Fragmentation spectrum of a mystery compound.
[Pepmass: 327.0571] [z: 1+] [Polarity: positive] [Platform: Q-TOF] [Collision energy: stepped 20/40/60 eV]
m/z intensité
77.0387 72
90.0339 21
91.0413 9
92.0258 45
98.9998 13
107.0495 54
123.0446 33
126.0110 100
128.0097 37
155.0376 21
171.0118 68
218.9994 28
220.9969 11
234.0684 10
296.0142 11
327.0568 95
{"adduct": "[M+H]+", "neutral_losses": "CH5N (methylamine) to 296.0142", "formula": "C14H15ClN2O3S", "smiles": "COc1ccc(S(=O)(=O)N(C)Cc2ccc(Cl)cn2)cc1", "name": "N-[(5-chloropyridin-2-yl)methyl]-4-methoxy-N-methylbenzene-1-sulfonamide"}
